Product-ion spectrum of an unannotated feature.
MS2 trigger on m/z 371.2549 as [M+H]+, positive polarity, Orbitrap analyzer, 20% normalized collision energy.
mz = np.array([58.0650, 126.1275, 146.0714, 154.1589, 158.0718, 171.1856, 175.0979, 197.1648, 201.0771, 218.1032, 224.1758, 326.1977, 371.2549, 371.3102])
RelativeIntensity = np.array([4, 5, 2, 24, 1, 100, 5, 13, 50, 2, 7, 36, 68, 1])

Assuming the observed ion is [M+H]+, M is 371.2549 - 1.0073 = 370.2476 Da.
Q: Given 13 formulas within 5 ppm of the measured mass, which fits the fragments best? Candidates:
C20H38N2S2 0.0 ppm, 89%
C20H30N6O -1.3 ppm, 100%
C12H32ClFN10 -2.1 ppm, 89%
C20H38N2S2 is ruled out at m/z 197.1648, a fragment that C20H30N6O explains as C11H21N2O+.
Since C20H30N6O explains more fragment intensity than any rival, it was chosen (-1.3 ppm, RDBE 9).
Annotated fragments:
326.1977 C18H24N5O+, loss of dimethylamine or ethylamine (C2H7N)
224.1758 C12H22N3O+, loss of C8H9N3
201.0771 C10H9N4O+, loss of C10H22N2
197.1648 C11H21N2O+, loss of C9H10N4
175.0979 C9H11N4+, loss of C11H20N2O
171.1856 C10H23N2+, loss of C10H8N4O
154.1589 C10H20N+, loss of C10H11N5O
126.1275 C8H16N+, loss of C12H15N5O
58.0650 C3H8N+, loss of C17H23N5O
Fragment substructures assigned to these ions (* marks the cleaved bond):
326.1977 *C(CNC(=O)NCc1ccc(-n2ccnc2)nc1)C1CCCCC1
224.1758 *CNC(=O)NCC(C1CCCCC1)N(C)C
201.0771 *C(=O)NCc1ccc(-n2ccnc2)nc1
197.1648 *C(=O)NCC(C1CCCCC1)N(C)C
Final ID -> CN(C)C(CNC(=O)NCc1ccc(-n2ccnc2)nc1)C1CCCCC1 | C20H30N6O
